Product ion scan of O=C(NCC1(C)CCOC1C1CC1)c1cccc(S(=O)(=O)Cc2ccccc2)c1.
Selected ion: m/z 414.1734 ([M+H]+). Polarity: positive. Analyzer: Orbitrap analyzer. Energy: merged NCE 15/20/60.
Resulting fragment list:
strong (>30%): 259.043 [C14H11O3S+] 153.000 [C7H5O2S+] 91.054 [C7H7+] 121.101 [C9H13+]
medium (5-30%): 104.026 [C7H4O+] 288.069 [C15H14NO3S+] 414.173 [C23H28NO4S+] 109.101 [C8H13+] 143.016 [C6H7O2S+] 93.070 [C7H9+] 139.112 [C9H15O+] 125.006 [C6H5OS+] 127.112 [C8H15O+] 67.054 [C5H7+] 152.062 95.085 [C7H11+]
